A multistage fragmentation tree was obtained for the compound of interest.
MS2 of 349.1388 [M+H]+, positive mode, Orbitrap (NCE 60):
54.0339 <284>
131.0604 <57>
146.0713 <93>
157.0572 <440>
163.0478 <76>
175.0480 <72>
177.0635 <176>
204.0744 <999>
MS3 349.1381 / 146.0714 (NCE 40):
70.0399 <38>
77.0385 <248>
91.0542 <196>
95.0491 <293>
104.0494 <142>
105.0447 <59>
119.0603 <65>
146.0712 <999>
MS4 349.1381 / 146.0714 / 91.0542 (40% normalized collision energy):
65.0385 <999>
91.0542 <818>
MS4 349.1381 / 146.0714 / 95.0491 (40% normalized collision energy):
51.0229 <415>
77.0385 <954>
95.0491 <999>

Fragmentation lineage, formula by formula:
C16H16F3N6+, minus C8H8F3N3 gives C8H8N3+, minus CHN3 gives C7H7+
Deduce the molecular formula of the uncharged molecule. C16H15F3N6
Structure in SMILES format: FC(F)(F)c1cc2n(n1)CCN(Cc1nncn1-c1ccccc1)C2
